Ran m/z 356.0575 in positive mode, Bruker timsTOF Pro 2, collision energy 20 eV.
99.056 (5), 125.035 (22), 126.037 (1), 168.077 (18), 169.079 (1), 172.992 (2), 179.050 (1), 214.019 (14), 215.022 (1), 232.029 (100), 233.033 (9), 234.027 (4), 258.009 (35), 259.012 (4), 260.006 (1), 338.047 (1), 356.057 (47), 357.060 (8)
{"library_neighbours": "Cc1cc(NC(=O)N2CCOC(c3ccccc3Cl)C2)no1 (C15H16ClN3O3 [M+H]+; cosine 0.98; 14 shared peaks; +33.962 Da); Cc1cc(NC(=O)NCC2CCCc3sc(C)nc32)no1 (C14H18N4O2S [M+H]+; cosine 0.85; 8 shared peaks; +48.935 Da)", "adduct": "[M+H]+", "candidate_formulas": "C12H11F5N3O2P (-1.9 ppm), C15H15Cl2N3O3 (+3.3 ppm), C12H19Cl2N3O3S (-6.2 ppm), C11H15F2N3O4S2 (+8.5 ppm); 125 CHNOPSFCl formulas within 10 ppm", "formula": "C15H15Cl2N3O3", "fragments": "258.009 C11H10Cl2NO2+; 232.029 C10H12Cl2NO+; 214.019 C10H10Cl2N+; 168.077 C7H10N3O2+; 125.035 C5H5N2O2+; 99.056 C4H7N2O+", "groups": "urea; benzene ring; morpholine; aryl chloride", "name": "2-(3,4-dichlorophenyl)-N-(5-methyl-1,2-oxazol-3-yl)morpholine-4-carboxamide", "smiles": "c1(NC(=O)N2CCOC(c3ccc(Cl)c(Cl)c3)C2)cc(C)on1"}
